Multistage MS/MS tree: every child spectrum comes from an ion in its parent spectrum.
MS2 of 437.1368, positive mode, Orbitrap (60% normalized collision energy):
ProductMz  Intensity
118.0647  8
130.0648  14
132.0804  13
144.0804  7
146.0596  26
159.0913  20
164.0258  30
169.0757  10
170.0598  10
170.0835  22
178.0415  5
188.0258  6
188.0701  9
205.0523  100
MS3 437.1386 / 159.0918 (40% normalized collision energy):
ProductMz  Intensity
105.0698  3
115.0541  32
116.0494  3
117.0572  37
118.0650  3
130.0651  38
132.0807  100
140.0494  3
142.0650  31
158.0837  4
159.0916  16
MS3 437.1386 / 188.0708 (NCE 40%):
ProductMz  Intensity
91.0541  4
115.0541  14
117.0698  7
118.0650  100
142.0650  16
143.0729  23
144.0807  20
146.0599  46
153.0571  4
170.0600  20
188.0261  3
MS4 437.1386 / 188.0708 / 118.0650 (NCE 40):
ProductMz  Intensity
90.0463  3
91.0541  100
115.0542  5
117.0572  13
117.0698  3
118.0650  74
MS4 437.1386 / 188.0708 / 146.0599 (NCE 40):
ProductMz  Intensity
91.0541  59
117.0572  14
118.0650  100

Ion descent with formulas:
C23H22ClN4O3+, minus C13H11ClN2O3 gives C10H11N2+
C23H22ClN4O3+, minus C12H12ClN3O gives C11H10NO2+, minus C3H2O2 gives C8H8N+
C23H22ClN4O3+, minus C12H12ClN3O gives C11H10NO2+, minus C2H2O gives C9H8NO+
- Name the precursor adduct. [M+H]+
- What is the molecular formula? C23H21ClN4O3
- Can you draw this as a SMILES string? Cc1[nH]nc(-c2ccc(Cl)cc2)c1CC(=O)NC(Cc1c[nH]c2ccccc12)C(=O)O
